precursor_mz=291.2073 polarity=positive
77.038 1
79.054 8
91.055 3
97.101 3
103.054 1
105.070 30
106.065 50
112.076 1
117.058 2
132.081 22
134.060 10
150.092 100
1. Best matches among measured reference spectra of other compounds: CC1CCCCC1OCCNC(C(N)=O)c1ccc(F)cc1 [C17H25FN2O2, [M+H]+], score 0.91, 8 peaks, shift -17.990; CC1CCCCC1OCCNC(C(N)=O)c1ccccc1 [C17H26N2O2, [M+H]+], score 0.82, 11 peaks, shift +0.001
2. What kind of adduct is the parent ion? [M+H]+
3. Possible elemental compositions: C10H26N8S (-0.3 ppm), C14H27FN2O3 (-1.9 ppm), C17H26N2O2 (+2.1 ppm), C16H31ClO2 (-4.3 ppm); 8 CHNOPSFCl formulas within 10 ppm
4. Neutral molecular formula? C17H26N2O2
5. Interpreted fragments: 150.092 C9H12NO+; 134.060 C8H8NO+; 132.081 C9H10N+; 106.065 C7H8N+; 105.070 C8H9+; 79.054 C6H7+
6. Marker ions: 91.055 = benzyl/tropylium
7. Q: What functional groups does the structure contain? amide, secondary amine, benzene ring
8. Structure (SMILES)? NC(=O)C(NCCOC1CCCCCC1)c1ccccc1
9. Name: 2-{[2-(cycloheptyloxy)ethyl]amino}-2-phenylacetamide
10. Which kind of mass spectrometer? Bruker timsTOF Pro 2
11. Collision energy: 40 eV
12. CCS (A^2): 174.1
